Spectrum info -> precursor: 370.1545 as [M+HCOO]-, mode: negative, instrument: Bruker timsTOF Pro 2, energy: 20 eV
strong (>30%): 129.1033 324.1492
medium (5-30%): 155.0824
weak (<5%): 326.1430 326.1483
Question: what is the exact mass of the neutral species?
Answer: 325.1557
Question: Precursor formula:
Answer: C17H25ClN3O4-
Question: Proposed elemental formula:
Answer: C16H24ClN3O2
Question: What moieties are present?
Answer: amide; urea; benzene ring; aryl chloride
Question: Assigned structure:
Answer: CCCNC(=O)C(C)NC(=O)NC(CC)c1ccc(Cl)cc1
